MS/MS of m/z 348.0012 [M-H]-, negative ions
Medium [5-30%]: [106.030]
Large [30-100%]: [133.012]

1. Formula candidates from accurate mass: C15H11NO5S2 (+1.8 ppm), C12H4FN5O7 (-2.9 ppm), C12H9F2NO7S (+4.9 ppm), C10H4ClF4N7O (-4.9 ppm), C9H16ClNO7S2 (+8.0 ppm); 117 CHNOPSFCl formulas within 10 ppm
2. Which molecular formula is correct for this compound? C15H11NO5S2
3. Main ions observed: 133.012 C8H5S-, 106.030 C6H4NO-
4. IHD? 11
5. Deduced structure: O=C(O)c1ccc(NS(=O)(=O)c2csc3ccccc23)c(O)c1
6. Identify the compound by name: 4-(1-benzothiophene-3-sulfonamido)-3-hydroxybenzoic acid
7. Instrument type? Bruker timsTOF Pro 2
8. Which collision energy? 60 eV
9. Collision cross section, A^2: 173.6
